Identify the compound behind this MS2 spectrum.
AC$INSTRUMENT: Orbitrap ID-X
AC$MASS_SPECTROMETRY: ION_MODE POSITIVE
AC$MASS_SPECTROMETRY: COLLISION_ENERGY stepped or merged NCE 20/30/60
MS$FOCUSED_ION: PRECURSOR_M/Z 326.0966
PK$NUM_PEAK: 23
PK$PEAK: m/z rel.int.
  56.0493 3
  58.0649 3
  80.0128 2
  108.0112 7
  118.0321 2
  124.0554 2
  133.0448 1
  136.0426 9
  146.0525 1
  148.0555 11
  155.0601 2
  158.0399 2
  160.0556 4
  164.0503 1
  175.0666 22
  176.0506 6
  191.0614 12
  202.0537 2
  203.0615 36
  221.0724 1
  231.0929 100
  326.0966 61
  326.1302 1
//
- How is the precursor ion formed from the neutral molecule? [M+H]+
- Write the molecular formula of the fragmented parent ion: C14H17FN3O3S+
- Neutral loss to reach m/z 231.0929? CH5NO2S
- Top-ranked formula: C14H16FN3O3S
- Give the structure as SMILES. CS(=O)(=O)NCCCn1nc(-c2ccc(F)cc2)ccc1=O
